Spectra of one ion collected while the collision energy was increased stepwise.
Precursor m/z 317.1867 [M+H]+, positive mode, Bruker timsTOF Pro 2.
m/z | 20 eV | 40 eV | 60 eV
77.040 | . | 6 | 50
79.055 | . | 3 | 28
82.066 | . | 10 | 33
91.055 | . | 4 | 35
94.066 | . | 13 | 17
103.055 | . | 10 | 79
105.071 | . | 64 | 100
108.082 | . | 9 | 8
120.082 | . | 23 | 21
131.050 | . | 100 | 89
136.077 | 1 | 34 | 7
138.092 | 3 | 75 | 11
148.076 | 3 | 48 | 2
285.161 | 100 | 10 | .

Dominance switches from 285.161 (C17H21N2O2+) to 105.071 (C8H9+) across the collision energy range.
What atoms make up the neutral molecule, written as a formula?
C18H24N2O3
Structural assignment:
C1CC(=O)NC2(CCC2)C1NC(=O)Cc1cccc(COC)c1
